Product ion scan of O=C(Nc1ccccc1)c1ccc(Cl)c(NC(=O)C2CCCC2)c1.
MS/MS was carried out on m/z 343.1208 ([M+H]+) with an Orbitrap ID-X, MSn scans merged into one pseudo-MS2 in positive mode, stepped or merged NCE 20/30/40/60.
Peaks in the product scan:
strong (>30%): 214.0861 250.0627 343.1202
medium (5-30%): 186.0912 69.0698 307.1440 145.0520 91.0177
